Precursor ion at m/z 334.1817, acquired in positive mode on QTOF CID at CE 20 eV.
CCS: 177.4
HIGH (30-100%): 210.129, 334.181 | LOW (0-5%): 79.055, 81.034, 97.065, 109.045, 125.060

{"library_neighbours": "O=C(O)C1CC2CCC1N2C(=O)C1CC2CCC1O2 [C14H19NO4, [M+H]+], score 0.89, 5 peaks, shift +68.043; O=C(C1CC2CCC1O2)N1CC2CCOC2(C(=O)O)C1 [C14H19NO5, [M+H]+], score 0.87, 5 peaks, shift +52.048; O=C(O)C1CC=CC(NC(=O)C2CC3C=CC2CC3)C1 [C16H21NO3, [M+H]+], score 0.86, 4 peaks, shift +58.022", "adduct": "[M+H]+", "neutral_mass": "333.1740", "formula": "C19H24FNO3", "smiles": "c1c(F)cccc1CN(CC1CCCO1)C(=O)C1CC2CCC1O2"}
